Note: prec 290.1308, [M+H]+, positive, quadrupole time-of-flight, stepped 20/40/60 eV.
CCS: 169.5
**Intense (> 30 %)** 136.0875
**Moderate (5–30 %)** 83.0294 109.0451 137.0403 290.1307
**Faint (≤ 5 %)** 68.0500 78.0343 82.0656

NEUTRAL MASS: 289.1227
PRECURSOR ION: C15H17FN3O2+
FRAGMENTS: 137.0403 C8H6FO+, 109.0451 C7H6F+
DIAGNOSTIC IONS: 109.0451 = fluorobenzyl
FORMULA: C15H16FN3O2
RDBE: 9
GROUPS: ester, benzene ring, aryl fluoride
SMILES: Cc1cc(F)cc(C(=O)OCc2nnc(C)n2C2CC2)c1
